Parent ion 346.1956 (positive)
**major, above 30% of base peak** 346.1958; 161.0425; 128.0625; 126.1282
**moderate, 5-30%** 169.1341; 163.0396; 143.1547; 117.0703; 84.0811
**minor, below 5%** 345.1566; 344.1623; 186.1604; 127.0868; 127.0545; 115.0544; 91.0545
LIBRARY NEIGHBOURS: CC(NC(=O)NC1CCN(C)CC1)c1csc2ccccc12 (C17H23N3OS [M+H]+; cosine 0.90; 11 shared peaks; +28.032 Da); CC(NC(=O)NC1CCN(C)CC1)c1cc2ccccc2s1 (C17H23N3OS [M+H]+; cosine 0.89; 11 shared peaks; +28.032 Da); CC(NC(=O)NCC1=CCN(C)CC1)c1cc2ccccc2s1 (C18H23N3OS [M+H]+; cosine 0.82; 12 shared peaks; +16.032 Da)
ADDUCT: [M+H]+
CANDIDATE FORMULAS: C17H32NO2PS (-2.4 ppm), C19H27N3OS (+2.4 ppm), C9H28FN9S2 (-2.9 ppm), C13H27ClF3N5 (-6.9 ppm); 36 CHNOPSFCl formulas within 10 ppm
FORMULA: C19H27N3OS
FRAGMENTS: 169.1341 C9H17N2O+; 161.0425 C10H9S+; 143.1547 C8H19N2+; 126.1282 C8H16N+; 84.0811 C5H10N+
DIAGNOSTIC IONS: 84.0811 = tetrahydropyridinium (piperidine type)
NAME: 3-[1-(1-benzothiophen-2-yl)ethyl]-1-[1-(propan-2-yl)piperidin-4-yl]urea
SMILES: CC(NC(=O)NC1CCN(C(C)C)CC1)c1cc2ccccc2s1
INSTRUMENT: Bruker timsTOF Pro 2
COLLISION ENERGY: 20/40/60 eV combined
CCS: 184.4
